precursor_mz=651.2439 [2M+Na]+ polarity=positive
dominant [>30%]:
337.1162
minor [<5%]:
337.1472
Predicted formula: C17H18N2O4. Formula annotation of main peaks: 337.1162 C17H18N2NaO4+. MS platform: Bruker timsTOF Pro 2. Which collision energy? 20/40/60 eV combined. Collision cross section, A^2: 252.5.
